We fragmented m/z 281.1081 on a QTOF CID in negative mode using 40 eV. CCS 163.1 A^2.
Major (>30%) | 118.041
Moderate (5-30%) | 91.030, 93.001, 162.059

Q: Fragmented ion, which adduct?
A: [M-H]-
Q: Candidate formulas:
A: C12H18N4O2S (+1.2 ppm), C11H20ClFN2O3 (+2.6 ppm), C10H20FN2O4P (+3.2 ppm); 26 CHNOPSFCl formulas within 10 ppm
Q: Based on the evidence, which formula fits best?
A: C12H18N4O2S
Q: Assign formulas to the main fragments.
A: 162.059 C6H12NO2S-; 118.041 C6H4N3-; 93.001 C2H5O2S-
Q: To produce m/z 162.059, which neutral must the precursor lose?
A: C6H5N3
Q: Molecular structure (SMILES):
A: CCS(=O)(=O)NC(c1nnc2ccccn12)C(C)C
